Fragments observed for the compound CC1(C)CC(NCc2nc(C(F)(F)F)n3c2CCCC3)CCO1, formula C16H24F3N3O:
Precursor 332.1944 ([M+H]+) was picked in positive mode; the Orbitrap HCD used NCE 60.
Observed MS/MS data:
below 5%: m/z 80.0495 [C5H6N+] / 81.0699 [C6H9+] / 93.0573 [C6H7N+] / 109.0648 [C7H9O+] / 149.0322 [C5H4F3N2+] / 167.0428 / 187.0480 [C8H6F3N2+] / 188.0557 [C8H7F3N2+]
5-30%: m/z 91.0542 / 108.0808 [C7H10N+] / 163.0478 [C6H6F3N2+] / 175.0480 [C7H6F3N2+] / 183.0731 [C9H9F2N2+]
above 30% of base peak: m/z 203.0791 [C9H10F3N2+]
